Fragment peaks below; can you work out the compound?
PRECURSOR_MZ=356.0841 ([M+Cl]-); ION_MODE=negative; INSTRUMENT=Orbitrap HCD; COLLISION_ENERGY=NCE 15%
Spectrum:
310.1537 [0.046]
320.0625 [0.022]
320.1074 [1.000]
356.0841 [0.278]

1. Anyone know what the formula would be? C15H19N3O3S
2. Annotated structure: CS(=O)(=O)N1CCCC(NC(=O)c2cc3ccccc3[nH]2)C1
